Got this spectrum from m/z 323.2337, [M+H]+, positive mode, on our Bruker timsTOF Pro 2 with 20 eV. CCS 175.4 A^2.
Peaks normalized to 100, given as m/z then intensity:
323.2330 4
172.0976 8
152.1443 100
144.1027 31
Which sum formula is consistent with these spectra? C18H30N2O3. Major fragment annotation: 172.0976 C8H14NO3+; 152.1443 C10H18N+; 144.1027 C7H14NO2+. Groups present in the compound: amide, methoxy, piperidine. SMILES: CC(C)C(NC(=O)COC)C(=O)N1CCCC2(CC=CCC2)C1. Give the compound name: N-[(2S)-1-{2-azaspiro[5.5]undec-8-en-2-yl}-3-methyl-1-oxobutan-2-yl]-2-methoxyacetamide.
